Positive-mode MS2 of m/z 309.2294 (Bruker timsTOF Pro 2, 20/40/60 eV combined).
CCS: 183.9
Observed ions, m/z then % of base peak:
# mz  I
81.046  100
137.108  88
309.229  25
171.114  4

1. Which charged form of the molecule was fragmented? [M+H]+
2. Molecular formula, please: C16H28N4O2
3. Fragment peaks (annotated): 171.114 C8H15N2O2+, 137.108 C8H13N2+, 81.046 C4H5N2+
4. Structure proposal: CC(C)(C)n1cc(CN2CCN(CCCC(=O)O)CC2)cn1
5. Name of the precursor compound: 4-{4-[(1-tert-butyl-1H-pyrazol-4-yl)methyl]piperazin-1-yl}butanoic acid
